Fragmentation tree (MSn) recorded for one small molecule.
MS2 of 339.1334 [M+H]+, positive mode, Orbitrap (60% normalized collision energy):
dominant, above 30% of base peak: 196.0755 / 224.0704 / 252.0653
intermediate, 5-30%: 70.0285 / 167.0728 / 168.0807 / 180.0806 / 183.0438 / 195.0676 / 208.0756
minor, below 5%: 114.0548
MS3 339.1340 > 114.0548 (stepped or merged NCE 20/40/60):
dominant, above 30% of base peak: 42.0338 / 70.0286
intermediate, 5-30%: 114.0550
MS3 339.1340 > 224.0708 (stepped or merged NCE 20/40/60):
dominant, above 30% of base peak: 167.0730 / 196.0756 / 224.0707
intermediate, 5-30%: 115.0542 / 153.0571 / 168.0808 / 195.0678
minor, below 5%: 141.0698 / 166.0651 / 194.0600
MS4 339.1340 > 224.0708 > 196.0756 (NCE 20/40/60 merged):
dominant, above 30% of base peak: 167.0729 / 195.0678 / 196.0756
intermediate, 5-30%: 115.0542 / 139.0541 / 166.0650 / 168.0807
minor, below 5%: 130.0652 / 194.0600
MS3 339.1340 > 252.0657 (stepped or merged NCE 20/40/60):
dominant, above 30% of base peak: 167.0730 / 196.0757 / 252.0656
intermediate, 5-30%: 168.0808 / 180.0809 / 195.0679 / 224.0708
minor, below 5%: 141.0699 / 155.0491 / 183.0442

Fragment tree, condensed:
C19H19N2O4+ -(C14H11NO2)-> C5H8NO2+
C19H19N2O4+ -(C5H9NO2)-> C14H10NO2+ -(CO)-> C13H10NO+
C19H19N2O4+ -(C4H9NO)-> C15H10NO3+
Question: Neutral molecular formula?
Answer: C19H18N2O4
Question: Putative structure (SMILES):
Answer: CN1C(=O)c2ccccc2Oc2ccc(C(=O)N3CCOCC3)cc21
